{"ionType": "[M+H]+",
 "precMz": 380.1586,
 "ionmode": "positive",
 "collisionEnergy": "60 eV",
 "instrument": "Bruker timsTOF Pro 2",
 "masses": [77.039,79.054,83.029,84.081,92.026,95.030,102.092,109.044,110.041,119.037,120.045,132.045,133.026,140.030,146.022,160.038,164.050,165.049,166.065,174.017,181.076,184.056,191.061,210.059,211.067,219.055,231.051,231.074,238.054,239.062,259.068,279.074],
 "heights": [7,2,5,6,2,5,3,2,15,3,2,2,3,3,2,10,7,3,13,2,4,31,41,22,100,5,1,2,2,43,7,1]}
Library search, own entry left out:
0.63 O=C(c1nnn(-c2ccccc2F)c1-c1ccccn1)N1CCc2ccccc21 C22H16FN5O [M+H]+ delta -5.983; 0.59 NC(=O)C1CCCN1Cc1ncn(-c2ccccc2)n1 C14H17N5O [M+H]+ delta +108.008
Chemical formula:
C19H20F3N3O2
Precursor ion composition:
C19H21F3N3O2+
Annotate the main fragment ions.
239.062 C14H8FN2O+; 211.067 C13H8FN2+; 191.061 C13H7N2+
Output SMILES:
c1(C(=O)N2CCCC2CO)ccccc1NCc1cccnc1C(F)(F)F
